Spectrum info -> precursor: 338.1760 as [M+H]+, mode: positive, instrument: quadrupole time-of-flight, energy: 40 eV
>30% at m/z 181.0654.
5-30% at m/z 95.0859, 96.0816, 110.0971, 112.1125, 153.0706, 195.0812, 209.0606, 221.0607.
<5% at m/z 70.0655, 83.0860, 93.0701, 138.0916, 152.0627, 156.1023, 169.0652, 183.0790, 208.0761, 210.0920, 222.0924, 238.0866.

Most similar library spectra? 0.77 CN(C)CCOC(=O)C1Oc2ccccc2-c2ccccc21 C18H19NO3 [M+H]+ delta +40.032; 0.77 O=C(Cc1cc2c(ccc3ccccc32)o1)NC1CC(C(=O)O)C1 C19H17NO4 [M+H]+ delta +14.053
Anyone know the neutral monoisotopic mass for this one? 337.1678
Elemental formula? C21H23NO3
What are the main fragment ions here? 221.0607 C15H9O2+, 209.0606 C14H9O2+, 181.0654 C13H9O+, 112.1125 C7H14N+, 96.0816 C6H10N+
Q: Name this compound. 1-(4-ethyl-4-hydroxypiperidin-1-yl)-2-{naphtho[2,1-b]furan-2-yl}ethan-1-one
In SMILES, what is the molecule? c12ccccc1c1cc(CC(=O)N3CCC(O)(CC)CC3)oc1cc2
